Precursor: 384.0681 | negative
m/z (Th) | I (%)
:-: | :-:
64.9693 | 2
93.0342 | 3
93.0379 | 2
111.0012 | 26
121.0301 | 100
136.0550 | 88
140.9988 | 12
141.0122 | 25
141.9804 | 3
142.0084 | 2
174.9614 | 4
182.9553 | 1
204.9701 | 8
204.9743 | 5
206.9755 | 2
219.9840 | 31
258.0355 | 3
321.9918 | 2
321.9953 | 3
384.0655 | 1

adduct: [M-H]-
neutral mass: 385.0751
formula: C17H20ClNO5S
precursor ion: C17H19ClNO5S-
rdbe: 8
smiles: COc1ccc(CCNS(=O)(=O)c2cc(Cl)ccc2OC)cc1OC
instrument: Bruker timsTOF Pro 2
collision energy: 40 eV
ccs: 188.6
